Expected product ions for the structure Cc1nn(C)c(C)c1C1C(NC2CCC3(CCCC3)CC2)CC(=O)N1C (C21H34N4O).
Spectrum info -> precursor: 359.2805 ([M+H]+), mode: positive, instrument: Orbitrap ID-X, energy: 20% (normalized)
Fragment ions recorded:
```
81.0697 2
111.0915 11
113.0708 8
192.1130 11
206.1286 7
223.1552 20
249.1959 100
328.2380 6
359.2798 61
```
